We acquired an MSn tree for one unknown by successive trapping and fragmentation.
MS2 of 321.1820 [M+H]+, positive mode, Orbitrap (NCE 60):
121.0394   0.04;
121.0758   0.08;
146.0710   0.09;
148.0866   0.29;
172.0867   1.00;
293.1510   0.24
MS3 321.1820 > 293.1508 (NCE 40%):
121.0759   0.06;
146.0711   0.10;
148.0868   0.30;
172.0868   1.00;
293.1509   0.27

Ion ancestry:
C18H21N6+ -(C2H4)-> C16H17N6+
formula: C18H20N6
smiles: N#Cc1cccc(N2CCN(c3cc(C4CCC4)ncn3)CC2)n1
